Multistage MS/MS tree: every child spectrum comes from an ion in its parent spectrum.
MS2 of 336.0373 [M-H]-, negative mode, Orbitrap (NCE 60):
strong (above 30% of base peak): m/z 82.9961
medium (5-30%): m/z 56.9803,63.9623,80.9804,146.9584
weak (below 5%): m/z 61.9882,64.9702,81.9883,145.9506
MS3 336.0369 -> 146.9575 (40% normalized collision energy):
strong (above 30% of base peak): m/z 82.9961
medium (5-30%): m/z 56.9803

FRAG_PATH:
C15H14NO4S2- -(C11H11NO2)-> C4H3O2S2-
Formula	C15H15NO4S2
Smiles	O=C(O)c1cc(S(=O)(=O)N(Cc2ccccc2)C2CC2)cs1
